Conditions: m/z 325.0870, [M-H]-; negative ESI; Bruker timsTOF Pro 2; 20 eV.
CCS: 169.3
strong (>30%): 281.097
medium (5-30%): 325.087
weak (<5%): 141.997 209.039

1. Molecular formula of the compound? C14H18N2O5S
2. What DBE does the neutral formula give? 7
3. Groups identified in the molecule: carboxylic acid, sulfonamide, pyridine
4. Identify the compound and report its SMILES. C=CCC1(NS(=O)(=O)c2ccc(C(=O)O)nc2)CCOCC1
